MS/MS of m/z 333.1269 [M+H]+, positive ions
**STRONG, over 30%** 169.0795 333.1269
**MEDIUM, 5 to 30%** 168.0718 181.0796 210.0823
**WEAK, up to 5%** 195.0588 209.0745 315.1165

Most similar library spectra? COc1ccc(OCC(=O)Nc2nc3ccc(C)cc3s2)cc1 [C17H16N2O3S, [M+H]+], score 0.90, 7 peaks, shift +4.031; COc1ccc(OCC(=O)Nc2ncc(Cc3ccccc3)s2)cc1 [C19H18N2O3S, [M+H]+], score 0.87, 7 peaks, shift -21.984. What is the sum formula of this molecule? C17H20N2O3S. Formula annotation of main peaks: 210.0823 C10H14N2OS+, 169.0795 C8H13N2S+, 168.0718 C8H12N2S+. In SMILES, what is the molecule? COc1ccc(OCC(=O)Nc2nc3c(s2)CC(C)CC3)cc1. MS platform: Orbitrap ID-X. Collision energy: NCE 20.
